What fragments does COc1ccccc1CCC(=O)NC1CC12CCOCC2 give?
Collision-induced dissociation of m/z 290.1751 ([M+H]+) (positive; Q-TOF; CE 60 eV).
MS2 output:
65.039 0.02 "C5H5+", 77.039 0.13 "C6H5+", 79.055 0.07 "C6H7+", 81.070 0.04 "C6H9+", 91.055 1.00 "C7H7+", 93.070 0.05 "C7H9+", 103.055 0.05 "C8H7+", 105.071 0.08 "C8H9+", 111.081 0.02 "C7H11O+", 121.065 0.10 "C8H9O+", 135.081 0.03 "C9H11O+"
Collision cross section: 163.1
